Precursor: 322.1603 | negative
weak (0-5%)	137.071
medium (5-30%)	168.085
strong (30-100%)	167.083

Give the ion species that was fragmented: [M-H]-
Mass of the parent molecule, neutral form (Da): 323.1667
Q: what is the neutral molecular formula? C16H25N3O2S
Structure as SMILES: O=C(CCC1CCCO1)Nc1nnc(CC2CCCCC2)s1
Which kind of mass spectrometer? Bruker timsTOF Pro 2
CE: 40 eV
CCS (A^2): 189.4
